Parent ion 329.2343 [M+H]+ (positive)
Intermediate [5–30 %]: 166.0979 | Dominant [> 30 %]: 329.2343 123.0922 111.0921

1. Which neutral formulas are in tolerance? C19H28N4O (+2.2 ppm), C19H36S2 (+3.6 ppm), C13H30F2N4O3 (-4.8 ppm); 13 CHNOPSFCl formulas within 10 ppm
2. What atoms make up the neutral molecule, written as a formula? C19H28N4O
3. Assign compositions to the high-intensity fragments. 166.0979 C8H12N3O+, 123.0922 C7H11N2+, 111.0921 C6H11N2+
4. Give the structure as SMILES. Cc1nn(C)c(C)c1CNC(=O)NCc1ccccc1CC(C)C
5. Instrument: Bruker timsTOF Pro 2
6. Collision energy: 20 eV
7. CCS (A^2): 183.5
